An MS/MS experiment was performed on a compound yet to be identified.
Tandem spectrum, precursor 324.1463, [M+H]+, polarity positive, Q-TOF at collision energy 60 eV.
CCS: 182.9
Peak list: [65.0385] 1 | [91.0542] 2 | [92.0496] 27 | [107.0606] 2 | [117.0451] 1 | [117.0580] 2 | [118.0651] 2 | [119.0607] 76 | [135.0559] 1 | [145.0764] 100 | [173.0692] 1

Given [M+H]+, one obtains M = 324.1463 - 1.0073 = 323.1390 Da.
formula_candidates=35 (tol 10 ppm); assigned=C17H17N5O2; error=+2.5 ppm; rdbe=12
Product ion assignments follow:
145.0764 C9H9N2+, loss of C8H9N3O2
119.0607 C7H7N2+, loss of C10H11N3O2
92.0496 C6H6N+, loss of C11H12N4O2
Here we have N-[4-(carbamoylamino)phenyl]-2-{8-methylimidazo[1,2-a]pyridin-2-yl}acetamide, C17H17N5O2, whose SMILES is Cc1cccn2cc(CC(=O)Nc3ccc(NC(N)=O)cc3)nc12.
